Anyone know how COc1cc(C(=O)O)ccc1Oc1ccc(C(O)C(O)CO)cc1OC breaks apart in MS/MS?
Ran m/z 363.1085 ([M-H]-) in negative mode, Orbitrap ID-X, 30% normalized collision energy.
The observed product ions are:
123.0452 9 C7H7O2-
150.0321 16 C8H6O3-
152.0114 12 C7H4O4-
165.0555 100 C9H9O3-
167.0349 53 C8H7O4-
180.0426 6 C9H8O4-
195.0658 22 C10H11O4-
205.0865 9
256.0729 13 C15H12O4-
271.0965 7 C16H15O4-
315.0856 12 C17H15O6-
